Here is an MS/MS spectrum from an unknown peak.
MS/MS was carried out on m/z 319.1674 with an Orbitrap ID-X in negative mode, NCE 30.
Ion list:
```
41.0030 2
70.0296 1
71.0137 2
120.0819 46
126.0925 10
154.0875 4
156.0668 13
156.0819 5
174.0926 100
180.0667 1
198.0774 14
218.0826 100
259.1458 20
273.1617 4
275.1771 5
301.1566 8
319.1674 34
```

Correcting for [M-H]-, the parent compound comes out at 319.1674 + 1.0073 = 320.1747 Da.
Within 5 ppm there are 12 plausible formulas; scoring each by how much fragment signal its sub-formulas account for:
C10H24N8O2S +1.2 ppm, 62%
C17H24N2O4 +3.3 ppm, 100%
C15H26F2N2OS +4.0 ppm, 58%
C15H21FN6O -4.4 ppm, 49%
The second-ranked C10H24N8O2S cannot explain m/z 174.0926, whereas C17H24N2O4 assigns it as C11H12NO-.
On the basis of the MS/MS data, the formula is C17H24N2O4 (+3.3 ppm; 7 rings and double bonds).
The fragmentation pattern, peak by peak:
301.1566 C17H21N2O3-, loss of water (H2O)
259.1458 C15H19N2O2-, loss of C2H4O2
218.0826 C12H12NO3-, loss of C5H11NO
198.0774 C9H12NO4-, loss of C8H11N
174.0926 C11H12NO-, loss of C6H11NO3
156.0819 C11H10N-, loss of C6H13NO4
156.0668 C7H10NO3-, loss of C10H13NO
126.0925 C7H12NO-, loss of C10H11NO3
120.0819 C8H10N-, loss of C9H13NO4
Substructures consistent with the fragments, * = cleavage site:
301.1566 *C(=O)C(CC(=O)Nc1ccccc1CC)NCC1CCCO1
259.1458 *Cc1ccccc1NC(=O)CC(*)NCC1CCCO1
218.0826 *C(CC(=O)Nc1ccccc1CC)C(=O)O
198.0774 *C(=O)CC(NCC1CCCO1)C(=O)O
Final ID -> CCc1ccccc1NC(=O)CC(NCC1CCCO1)C(=O)O | C17H24N2O4
